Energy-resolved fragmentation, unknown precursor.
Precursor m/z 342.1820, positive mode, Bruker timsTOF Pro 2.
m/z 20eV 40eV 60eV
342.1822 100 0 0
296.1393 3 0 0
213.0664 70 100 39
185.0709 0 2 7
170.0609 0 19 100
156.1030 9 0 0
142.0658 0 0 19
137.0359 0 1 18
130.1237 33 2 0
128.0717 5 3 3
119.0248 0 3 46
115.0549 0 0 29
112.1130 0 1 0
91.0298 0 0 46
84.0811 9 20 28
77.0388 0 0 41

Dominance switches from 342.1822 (C19H24N3O3+) to 170.0609 (C11H8NO+) across the collision energy range.
1. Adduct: [M+H]+
2. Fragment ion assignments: 213.0664 C12H9N2O2+; 170.0609 C11H8NO+; 142.0658 C10H8N+; 137.0359 C6H5N2O2+; 130.1237 C7H16NO+; 119.0248 C6H3N2O+; 91.0298 C5H3N2+; 84.0811 C5H10N+
3. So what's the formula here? C19H23N3O3
4. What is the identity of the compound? 4-ethoxy-N-(6-phenoxypyridin-2-yl)piperidine-1-carboxamide
5. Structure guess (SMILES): CCOC1CCN(C(=O)Nc2cccc(Oc3ccccc3)n2)CC1
